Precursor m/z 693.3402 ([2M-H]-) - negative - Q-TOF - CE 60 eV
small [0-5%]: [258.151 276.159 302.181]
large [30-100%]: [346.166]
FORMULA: C19H25NO5
SMILES: COc1ccc(C2(C(=O)N3CCOC(C(=O)O)C3)CCCCC2)cc1
